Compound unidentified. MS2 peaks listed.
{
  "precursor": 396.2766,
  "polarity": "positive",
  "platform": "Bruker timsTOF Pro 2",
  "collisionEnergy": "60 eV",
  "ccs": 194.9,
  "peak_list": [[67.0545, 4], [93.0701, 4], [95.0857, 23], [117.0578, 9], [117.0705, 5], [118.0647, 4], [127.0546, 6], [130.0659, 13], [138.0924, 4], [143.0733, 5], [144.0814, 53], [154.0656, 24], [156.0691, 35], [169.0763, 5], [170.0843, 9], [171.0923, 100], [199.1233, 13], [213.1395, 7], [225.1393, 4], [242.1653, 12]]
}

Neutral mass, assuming [M+H]+: 396.2766 - 1.0073 = 395.2693 Da.
10 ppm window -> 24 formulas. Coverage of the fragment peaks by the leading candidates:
C20H34FN5O2 -0.8 ppm, 49%
C23H33N5O +2.1 ppm, 99%
C21H38N3O2P -2.1 ppm, 48%
C20H37N5OS -6.5 ppm, 35%
We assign C23H33N5O, which fits the MS/MS peaks best (+2.1 ppm; RDBE = 10).
Fragment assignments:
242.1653 C15H20N3+, loss of C8H14N2O
199.1233 C13H15N2+, loss of C10H19N3O
171.0923 C11H11N2+, loss of C12H23N3O
156.0691 C10H8N2+, loss of C13H26N3O
154.0656 C11H8N+, loss of C12H26N4O
130.0659 C9H8N+, loss of C14H26N4O
95.0857 C7H11+, loss of C16H23N5O
In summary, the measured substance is c1cccc(-n2ncc3c2CC(C)(C)CN(C(=O)NCCC2CCC(N)C2)C3)c1, of composition C23H33N5O.
